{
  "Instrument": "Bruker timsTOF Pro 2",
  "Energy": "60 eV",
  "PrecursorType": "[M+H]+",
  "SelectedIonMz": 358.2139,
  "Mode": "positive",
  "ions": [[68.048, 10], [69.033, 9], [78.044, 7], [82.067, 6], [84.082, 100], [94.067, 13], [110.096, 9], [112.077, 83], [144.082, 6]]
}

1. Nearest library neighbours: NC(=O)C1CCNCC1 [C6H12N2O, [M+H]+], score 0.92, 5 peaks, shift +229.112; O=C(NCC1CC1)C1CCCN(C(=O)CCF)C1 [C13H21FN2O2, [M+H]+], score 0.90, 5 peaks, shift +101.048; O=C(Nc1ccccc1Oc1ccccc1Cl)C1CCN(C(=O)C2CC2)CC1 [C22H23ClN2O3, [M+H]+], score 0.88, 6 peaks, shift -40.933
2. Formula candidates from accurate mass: C14H33Cl2N5O (+1.1 ppm), C20H27N3O3 (+3.9 ppm), C15H28ClN7O (+6.3 ppm), C15H25F2N7O (-6.3 ppm), C14H32FN3O4S (-8.8 ppm); 39 CHNOPSFCl formulas within 10 ppm
3. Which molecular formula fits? C20H27N3O3
4. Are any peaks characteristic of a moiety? 84.082 = tetrahydropyridinium (piperidine type)
5. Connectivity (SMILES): CC(NC(=O)C1CCC1)C(=O)N1CCC(C(=O)Nc2ccccc2)CC1
